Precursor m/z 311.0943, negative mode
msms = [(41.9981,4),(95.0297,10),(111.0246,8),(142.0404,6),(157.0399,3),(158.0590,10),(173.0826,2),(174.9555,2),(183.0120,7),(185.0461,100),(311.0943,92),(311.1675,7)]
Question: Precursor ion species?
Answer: [M-H]-
Question: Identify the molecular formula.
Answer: C16H13FN4O2
Question: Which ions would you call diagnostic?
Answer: 41.9981 = cyanate
Question: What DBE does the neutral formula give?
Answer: 12
Question: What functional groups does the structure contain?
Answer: amide; methoxy; benzene ring; aryl fluoride
Question: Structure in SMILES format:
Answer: COc1ccc(F)cc1C(=O)Nc1cccc(-c2ncn[nH]2)c1
Question: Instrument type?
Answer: Orbitrap ID-X
Question: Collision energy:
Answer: stepped or merged NCE 20/30/60
